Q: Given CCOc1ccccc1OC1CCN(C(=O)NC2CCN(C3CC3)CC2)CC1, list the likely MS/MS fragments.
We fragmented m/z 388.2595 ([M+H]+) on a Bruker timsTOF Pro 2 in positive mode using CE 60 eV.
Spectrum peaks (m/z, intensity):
+++ (>30%): 124.113 [C8H14N+], 167.119 [C9H15N2O+], 137.024. ++ (5-30%): 84.081 [C5H10N+], 105.070 [C8H9+], 121.029 [C7H5O2+], 122.097 [C8H12N+], 96.081 [C6H10N+], 82.065 [C5H8N+], 136.052, 125.071 [C6H9N2O+], 123.045 [C7H7O2+], 149.060 [C9H9O2+], 93.033 [C6H5O+], 77.039 [C6H5+], 95.049 [C6H7O+].
CCS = 199.3
